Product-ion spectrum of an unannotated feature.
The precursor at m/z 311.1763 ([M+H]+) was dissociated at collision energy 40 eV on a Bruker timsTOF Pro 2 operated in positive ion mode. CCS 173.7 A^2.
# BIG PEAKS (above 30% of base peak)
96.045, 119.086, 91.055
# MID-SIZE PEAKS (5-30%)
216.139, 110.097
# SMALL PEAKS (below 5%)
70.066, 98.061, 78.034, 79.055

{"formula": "C19H22N2O2", "groups": "amide; benzene ring; pyridine; pyrrolidine", "smiles": "CC(C)(C(=O)N1CCC(Oc2cccnc2)C1)c1ccccc1"}
